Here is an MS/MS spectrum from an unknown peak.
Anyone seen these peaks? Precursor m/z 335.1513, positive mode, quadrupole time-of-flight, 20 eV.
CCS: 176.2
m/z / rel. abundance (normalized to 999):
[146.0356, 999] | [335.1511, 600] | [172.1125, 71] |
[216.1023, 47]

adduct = [M+H]+
formula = C19H18N4O2
smiles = O=C(c1cnn2cccnc12)N1CCCC2(C1)OCc1ccccc12
